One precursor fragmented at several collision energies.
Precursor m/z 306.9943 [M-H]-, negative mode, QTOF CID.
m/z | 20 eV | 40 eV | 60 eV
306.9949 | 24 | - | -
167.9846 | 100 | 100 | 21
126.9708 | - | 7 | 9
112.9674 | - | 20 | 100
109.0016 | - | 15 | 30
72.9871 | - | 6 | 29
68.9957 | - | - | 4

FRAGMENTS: 167.9846 C3HF3N3S-
FORMULA: C9H7F3N4OS2
SMILES: O=C(NCc1cccs1)Nc1nnc(C(F)(F)F)s1
